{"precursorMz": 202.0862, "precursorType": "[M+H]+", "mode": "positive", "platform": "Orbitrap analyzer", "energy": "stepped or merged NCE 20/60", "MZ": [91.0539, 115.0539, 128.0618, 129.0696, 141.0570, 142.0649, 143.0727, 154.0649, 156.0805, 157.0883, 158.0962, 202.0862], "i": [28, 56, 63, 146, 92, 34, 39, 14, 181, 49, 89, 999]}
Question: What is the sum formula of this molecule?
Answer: C12H11NO2
Question: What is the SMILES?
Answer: Cc1ccc2nc(C)c(C(=O)O)cc2c1
Question: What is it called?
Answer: 2,6-Dimethylquinoline-3-carboxylic acid
